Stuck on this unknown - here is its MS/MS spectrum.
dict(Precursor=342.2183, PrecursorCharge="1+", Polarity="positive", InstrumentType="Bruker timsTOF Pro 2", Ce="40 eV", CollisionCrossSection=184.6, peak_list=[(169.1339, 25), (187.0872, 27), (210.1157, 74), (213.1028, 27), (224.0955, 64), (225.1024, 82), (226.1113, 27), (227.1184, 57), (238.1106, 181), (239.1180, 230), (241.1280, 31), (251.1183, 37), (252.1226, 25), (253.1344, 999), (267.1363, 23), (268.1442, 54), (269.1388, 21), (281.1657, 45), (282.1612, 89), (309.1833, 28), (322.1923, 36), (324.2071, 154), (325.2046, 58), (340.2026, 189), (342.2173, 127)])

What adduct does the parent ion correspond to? [M+H]+. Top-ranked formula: C20H27N3O2. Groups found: alcohol; methoxy; tertiary amine; benzene ring; piperidine; pyrimidine. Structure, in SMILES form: CCC(O)CN1CCC(c2nccc(-c3ccc(OC)cc3)n2)CC1.
